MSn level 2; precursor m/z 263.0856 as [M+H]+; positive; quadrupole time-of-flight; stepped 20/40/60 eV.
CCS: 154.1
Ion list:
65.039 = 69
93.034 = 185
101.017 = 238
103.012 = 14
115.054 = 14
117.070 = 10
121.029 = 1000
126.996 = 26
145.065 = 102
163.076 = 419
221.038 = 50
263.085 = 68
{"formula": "C13H14N2O2S", "groups": "amide, benzene ring, thiazole", "smiles": "CC(C)Oc1ccccc1C(=O)Nc1nccs1"}
